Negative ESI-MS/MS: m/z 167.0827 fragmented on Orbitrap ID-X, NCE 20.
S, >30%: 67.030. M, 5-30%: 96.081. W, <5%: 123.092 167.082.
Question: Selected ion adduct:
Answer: [M-H]-
Question: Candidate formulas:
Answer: C8H12N2O2 (+0.6 ppm)
Question: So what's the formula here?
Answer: C8H12N2O2
Question: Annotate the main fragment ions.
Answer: 67.030 C3H3N2-
Question: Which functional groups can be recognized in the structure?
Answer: carboxylic acid, pyrazole
Question: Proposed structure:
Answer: CCC(C)n1nccc1C(=O)O
